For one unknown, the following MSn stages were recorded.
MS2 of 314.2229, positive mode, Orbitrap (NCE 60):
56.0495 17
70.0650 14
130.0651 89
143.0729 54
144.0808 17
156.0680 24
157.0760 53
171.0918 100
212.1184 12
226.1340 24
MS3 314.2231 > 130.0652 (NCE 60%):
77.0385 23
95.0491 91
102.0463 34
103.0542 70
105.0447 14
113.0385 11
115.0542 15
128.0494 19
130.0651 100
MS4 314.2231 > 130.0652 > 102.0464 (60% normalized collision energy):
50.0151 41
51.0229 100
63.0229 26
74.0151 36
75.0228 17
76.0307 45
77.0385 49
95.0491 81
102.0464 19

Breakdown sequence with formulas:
C19H28N3O+ -(C10H20N2O)-> C9H8N+ -(CH2N)-> C8H6+
{"adduct": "[M+H]+", "formula": "C19H27N3O", "smiles": "CC(C)(C)C(O)CN1CCN(c2ccnc3ccccc23)CC1"}
